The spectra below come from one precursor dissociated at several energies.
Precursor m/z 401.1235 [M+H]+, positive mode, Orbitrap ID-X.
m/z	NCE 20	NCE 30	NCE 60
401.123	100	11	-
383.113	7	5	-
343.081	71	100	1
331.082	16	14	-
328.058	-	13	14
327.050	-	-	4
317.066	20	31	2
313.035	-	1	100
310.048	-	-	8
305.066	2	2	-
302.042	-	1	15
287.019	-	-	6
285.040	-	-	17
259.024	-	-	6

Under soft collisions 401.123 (C21H21O8+) leads; under hard collisions 313.035 (C16H9O7+) leads.
Q: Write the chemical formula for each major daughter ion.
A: 343.081 C18H15O7+; 331.082 C17H15O7+; 328.058 C17H12O7+; 317.066 C16H13O7+; 313.035 C16H9O7+; 302.042 C15H10O7+; 285.040 C15H9O6+
Q: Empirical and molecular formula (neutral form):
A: C21H20O8
Q: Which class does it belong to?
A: Organoheterocyclic compounds > Benzopyrans > 1-benzopyrans
Q: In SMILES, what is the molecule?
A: COc1c2c(c(O)c3c(=O)c4c(OC)c(O)ccc4oc13)C1CCCC(C)(O2)O1
